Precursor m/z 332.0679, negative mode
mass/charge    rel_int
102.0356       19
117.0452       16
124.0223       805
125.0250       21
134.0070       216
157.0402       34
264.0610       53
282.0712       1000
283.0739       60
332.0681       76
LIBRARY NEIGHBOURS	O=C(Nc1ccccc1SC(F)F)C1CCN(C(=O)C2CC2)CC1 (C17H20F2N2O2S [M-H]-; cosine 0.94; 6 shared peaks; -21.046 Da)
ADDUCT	[M-H]-
CANDIDATE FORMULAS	C16H13F2N3OS (+1.3 ppm), C21H10F3N (-4.1 ppm), C19H12FN3S (+4.7 ppm), C12H22Cl2FNO2S (+5.8 ppm), C21H13ClFN (+9.4 ppm); 82 CHNOPSFCl formulas within 10 ppm
FORMULA	C16H13F2N3OS
FRAGMENTS	282.0712 C15H12N3OS-; 157.0402 C9H5N2O-; 134.0070 C7H4NS-; 124.0223 C6H6NS-
SMILES	N#Cc1cccc(NCC(=O)Nc2ccccc2SC(F)F)c1
INSTRUMENT	Bruker timsTOF Pro 2
COLLISION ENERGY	20/40/60 eV combined
CCS	174.8
